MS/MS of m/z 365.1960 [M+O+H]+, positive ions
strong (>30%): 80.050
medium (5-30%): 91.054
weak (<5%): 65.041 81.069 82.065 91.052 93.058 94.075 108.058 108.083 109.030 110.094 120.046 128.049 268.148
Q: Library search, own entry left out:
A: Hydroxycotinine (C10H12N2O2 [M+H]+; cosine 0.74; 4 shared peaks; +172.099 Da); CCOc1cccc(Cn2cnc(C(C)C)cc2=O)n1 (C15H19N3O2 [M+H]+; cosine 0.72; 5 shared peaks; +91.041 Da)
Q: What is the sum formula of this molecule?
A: C21H24N4O
Q: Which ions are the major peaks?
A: 91.054 C7H7+; 80.050 C5H6N+
Q: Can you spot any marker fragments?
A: 91.054 = benzyl/tropylium
Q: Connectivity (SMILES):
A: c1ccc(Cc2noc(C34CCCC3CN(Cc3cc[nH]c3)C4)n2)cc1
Q: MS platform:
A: Bruker timsTOF Pro 2
Q: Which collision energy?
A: 60 eV
Q: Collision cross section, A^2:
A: 187.7
